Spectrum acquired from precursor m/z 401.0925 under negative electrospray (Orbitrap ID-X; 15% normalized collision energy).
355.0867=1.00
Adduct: [M+HCOO]-
Neutral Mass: 356.0943
Formula: C17H16N4O3S
Precursor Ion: C18H17N4O5S-
Fragments: 355.0867 C17H15N4O3S-
Smiles: CS(=O)(=O)Cc1ccc(C(=O)Nc2cccc(-c3ncn[nH]3)c2)cc1
